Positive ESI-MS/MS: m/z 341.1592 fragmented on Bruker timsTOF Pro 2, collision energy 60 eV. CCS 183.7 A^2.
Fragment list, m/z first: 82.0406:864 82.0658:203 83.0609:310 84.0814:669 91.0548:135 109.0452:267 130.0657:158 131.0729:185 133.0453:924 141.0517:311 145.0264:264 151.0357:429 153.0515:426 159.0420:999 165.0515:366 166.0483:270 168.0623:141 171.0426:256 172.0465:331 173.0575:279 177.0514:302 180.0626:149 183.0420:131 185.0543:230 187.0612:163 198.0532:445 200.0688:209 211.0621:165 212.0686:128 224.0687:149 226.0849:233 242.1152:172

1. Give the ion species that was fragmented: [M+H]+
2. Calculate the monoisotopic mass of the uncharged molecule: 340.1511
3. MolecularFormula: C16H19F3N4O
4. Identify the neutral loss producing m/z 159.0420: C8H14N4O
5. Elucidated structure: CC1(C)CN(Cc2c[nH]nn2)CC(c2cccc(C(F)(F)F)c2)O1
